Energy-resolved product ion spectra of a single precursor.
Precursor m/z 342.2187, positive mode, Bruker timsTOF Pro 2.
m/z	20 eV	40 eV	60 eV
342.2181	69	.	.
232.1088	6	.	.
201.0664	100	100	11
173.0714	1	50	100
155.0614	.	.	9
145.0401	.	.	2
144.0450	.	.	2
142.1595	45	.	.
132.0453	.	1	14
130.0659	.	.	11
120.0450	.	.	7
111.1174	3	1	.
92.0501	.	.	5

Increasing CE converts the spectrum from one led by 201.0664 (C11H9N2O2+) to one led by 173.0714 (C10H9N2O+).
adduct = [M+H]+
fragments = 201.0664 C11H9N2O2+, 173.0714 C10H9N2O+, 142.1595 C9H20N+
formula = C20H27N3O2
smiles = CN(C(=O)CCc1nc2ccccc2c(=O)[nH]1)C1CCCCCCC1
name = N-cyclooctyl-N-methyl-3-(4-oxo-3,4-dihydroquinazolin-2-yl)propanamide
